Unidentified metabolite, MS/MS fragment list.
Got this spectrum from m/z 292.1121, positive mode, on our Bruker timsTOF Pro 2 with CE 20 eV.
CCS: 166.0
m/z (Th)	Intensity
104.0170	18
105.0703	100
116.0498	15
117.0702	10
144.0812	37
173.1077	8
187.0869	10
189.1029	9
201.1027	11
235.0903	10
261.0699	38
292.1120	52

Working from [M+H]+: M = 292.1121 - 1.0073 = 291.1048 Da.
35 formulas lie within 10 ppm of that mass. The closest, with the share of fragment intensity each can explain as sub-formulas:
C22H13N +0.1 ppm, 75%
C12H11F2N7 +1.5 ppm, 78%
C14H17N3O2S +2.3 ppm, 100%
Scoring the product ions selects C14H17N3O2S (mass error +2.3 ppm, RDBE 8).
Major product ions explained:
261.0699 C13H13N2O2S+, loss of methylamine (CH5N)
235.0903 C12H15N2OS+, loss of C2H3NO
189.1029 C11H13N2O+, loss of C3H5NOS
187.0869 C11H11N2O+, loss of C3H7NOS
117.0702 C9H9+, loss of C5H9N3O2S
105.0703 C8H9+, loss of C6H9N3O2S
104.0170 C3H6NOS+, loss of C11H12N2O
Substructures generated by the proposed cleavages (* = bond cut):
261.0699 *C(=O)CSc1nnc(CC(C)c2ccccc2)o1
235.0903 *CSc1nnc(CC(C)c2ccccc2)o1
189.1029 *c1nnc(CC(C)c2ccccc2)o1
187.0869 *c1nnc(CC(C)c2ccccc2)o1
It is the C14H17N3O2S compound drawn as C(Sc1nnc(CC(C)c2ccccc2)o1)C(=O)NC.
